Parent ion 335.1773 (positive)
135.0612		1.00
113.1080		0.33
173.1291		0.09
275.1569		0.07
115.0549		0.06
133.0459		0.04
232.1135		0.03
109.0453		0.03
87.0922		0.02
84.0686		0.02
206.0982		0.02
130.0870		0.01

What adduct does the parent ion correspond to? [M+H]+
MolecularFormula: C18H23FN2O3
Are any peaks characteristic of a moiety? 109.0453 = fluorobenzyl
Any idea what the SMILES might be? CC(CC(=O)O)N1CCN(C(=O)C2CCc3cc(F)ccc32)CC1
MS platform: Bruker timsTOF Pro 2
Collision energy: 40 eV
Collision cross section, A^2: 180.1
